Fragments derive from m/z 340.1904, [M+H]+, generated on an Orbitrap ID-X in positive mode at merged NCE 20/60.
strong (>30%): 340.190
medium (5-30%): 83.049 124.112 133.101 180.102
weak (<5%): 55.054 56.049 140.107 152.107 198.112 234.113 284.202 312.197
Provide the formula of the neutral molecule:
C21H25NO3
Proposed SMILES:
Cc1cc(C)c(-c2c(O)c3c(n(C)c2=O)CC(C)(C)CC3=O)c(C)c1
